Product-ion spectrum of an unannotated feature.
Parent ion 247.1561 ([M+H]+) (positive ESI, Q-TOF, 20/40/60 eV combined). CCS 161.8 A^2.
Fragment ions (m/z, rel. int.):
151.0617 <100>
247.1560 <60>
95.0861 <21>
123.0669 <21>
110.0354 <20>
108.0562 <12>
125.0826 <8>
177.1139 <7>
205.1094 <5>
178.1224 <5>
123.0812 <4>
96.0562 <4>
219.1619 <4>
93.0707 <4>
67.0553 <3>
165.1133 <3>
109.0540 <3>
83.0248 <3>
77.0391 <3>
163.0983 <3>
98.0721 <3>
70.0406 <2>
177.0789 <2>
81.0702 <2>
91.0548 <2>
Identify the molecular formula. C13H18N4O. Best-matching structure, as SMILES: O=C(C(C1CC1)C1CC1)N1CCn2ncnc2C1. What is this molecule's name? 2,2-dicyclopropyl-1-{5H,6H,7H,8H-[1,2,4]triazolo[1,5-a]pyrazin-7-yl}ethan-1-one.
